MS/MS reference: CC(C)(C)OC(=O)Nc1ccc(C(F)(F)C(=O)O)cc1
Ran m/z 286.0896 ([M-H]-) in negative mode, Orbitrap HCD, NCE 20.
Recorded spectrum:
107.0377 12 C6H5NO-
141.0397 6 C7H5F2N-
242.1003 100 C12H14F2NO2-
286.0905 8 C13H14F2NO4-
